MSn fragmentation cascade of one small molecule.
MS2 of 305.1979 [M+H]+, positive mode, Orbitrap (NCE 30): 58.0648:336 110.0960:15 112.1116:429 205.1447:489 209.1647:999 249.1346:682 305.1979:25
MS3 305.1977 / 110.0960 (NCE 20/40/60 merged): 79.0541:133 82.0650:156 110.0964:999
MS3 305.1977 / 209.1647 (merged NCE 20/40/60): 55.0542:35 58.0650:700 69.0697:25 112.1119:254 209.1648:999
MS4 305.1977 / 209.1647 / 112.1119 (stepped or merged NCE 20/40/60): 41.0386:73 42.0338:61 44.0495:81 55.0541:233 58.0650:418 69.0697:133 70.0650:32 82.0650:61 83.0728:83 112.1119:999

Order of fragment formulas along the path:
C16H25N4O2+, minus C9H13N3O2 gives C7H12N+
C16H25N4O2+, minus C4H4N2O gives C12H21N2O+, minus C5H7NO gives C7H14N+
FORMULA: C16H24N4O2
SMILES: N1(CC2CC(=O)N(C)C2)CCCC(COc2ncccn2)C1
